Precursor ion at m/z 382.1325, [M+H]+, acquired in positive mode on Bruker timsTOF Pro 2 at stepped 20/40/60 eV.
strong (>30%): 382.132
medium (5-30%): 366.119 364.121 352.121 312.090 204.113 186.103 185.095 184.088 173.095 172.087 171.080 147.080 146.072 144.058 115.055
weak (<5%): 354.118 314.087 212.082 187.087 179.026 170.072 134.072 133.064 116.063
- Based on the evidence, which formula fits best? C21H20ClN3O2
- In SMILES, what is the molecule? O=C(Nc1ccc2[nH]c(C3CCCO3)nc2c1)C1CC1c1ccccc1Cl
